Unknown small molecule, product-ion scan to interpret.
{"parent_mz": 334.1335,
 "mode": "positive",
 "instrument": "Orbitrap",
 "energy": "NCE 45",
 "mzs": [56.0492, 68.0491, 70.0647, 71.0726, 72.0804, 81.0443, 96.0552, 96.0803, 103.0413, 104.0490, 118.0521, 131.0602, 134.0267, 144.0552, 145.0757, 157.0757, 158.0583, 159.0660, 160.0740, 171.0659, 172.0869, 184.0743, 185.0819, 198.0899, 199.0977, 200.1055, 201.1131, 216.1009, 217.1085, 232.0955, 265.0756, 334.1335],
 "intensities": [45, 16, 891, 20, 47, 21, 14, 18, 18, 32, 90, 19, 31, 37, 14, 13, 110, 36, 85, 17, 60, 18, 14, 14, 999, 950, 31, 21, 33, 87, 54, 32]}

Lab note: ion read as [M+H]+, so M = 334.1335 - 1.0073 = 333.1262 Da.
29 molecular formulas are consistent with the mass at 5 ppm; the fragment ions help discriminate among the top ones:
C13H13F2N9 +0.1 ppm, 96%
C15H16F5N3 -0.6 ppm, 96%
C15H19N5O2S +0.8 ppm, 100%
Most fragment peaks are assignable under C15H19N5O2S, so it is kept (+0.8 ppm, RDBE 9).
Interpretation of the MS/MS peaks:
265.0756 C11H13N4O2S+, loss of C4H7N
200.1055 C11H12N4+, loss of C4H8NO2S
199.0977 C11H11N4+, loss of C4H9NO2S
160.0740 C8H8N4+, loss of C7H12NO2S
159.0660 C8H7N4+, loss of C7H13NO2S
158.0583 C8H6N4+, loss of C7H14NO2S
72.0804 C4H10N+, loss of C11H10N4O2S
70.0647 C4H8N+, loss of C11H12N4O2S; pyrrolinium (proline/pyrrolidine immonium)
56.0492 C3H6N+, loss of C12H14N4O2S
Explained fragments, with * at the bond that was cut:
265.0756 *S(=O)(=O)c1cccc(-c2nc(NCC=C)n[nH]2)c1
200.1055 *c1cccc(-c2nc(NCC=C)n[nH]2)c1
199.0977 *c1cccc(-c2nc(NCC=C)n[nH]2)c1
160.0740 *Nc1n[nH]c(-c2cccc(*)c2)n1
Identified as C=CCNc1n[nH]c(-c2cccc(S(=O)(=O)N3CCCC3)c2)n1 (molecular formula C15H19N5O2S).
